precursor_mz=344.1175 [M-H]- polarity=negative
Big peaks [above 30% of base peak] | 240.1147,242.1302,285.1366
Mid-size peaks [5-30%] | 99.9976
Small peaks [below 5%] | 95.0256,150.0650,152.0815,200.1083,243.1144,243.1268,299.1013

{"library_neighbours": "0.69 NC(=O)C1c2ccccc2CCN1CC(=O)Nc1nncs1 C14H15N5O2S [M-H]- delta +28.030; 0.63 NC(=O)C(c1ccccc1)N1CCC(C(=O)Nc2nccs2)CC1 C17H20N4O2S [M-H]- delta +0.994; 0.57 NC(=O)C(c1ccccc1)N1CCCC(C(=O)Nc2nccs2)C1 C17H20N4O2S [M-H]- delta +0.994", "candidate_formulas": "C9H22ClFN7O2P (+0.8 ppm), C16H19N5O2S (-3.4 ppm), C11H22F3N5S2 (-6.1 ppm); 63 CHNOPSFCl formulas within 10 ppm", "formula": "C16H19N5O2S", "fragments": "243.1144 C14H15N2O2-; 242.1302 C14H16N3O-; 240.1147 C14H14N3O-; 152.0815 C7H10N3O-; 99.9976 C2H2N3S-", "groups": "amide, tertiary amine, benzene ring, piperidine", "smiles": "NC(=O)C(c1ccccc1)N1CCCC(C(=O)Nc2nncs2)C1", "instrument": "Bruker timsTOF Pro 2", "collision_energy": "40 eV", "ccs": "179.7"}
